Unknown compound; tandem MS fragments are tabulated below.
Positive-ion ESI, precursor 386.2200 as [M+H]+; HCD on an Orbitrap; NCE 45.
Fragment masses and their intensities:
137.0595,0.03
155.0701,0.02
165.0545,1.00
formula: C20H27N5O3
smiles: CCNc1cc(C)nc(N2CCN(C(=O)c3ccc(OC)c(OC)c3)CC2)n1
